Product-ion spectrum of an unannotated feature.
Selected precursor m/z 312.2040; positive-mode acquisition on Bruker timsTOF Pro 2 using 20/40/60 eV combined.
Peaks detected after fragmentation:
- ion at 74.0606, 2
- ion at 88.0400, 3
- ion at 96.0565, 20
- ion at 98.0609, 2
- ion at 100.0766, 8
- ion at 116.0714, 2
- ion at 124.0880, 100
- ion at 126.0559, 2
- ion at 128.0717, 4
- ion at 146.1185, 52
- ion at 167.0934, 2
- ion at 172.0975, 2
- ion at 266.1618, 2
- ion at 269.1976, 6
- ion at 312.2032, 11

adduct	[M+H]+
diagnostic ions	100.0766 = methylene-morpholinium
formula	C14H25N5O3
groups	urea; morpholine
smiles	CCOCC1CN(C(=O)NCc2nn(CC)nc2C)CCO1
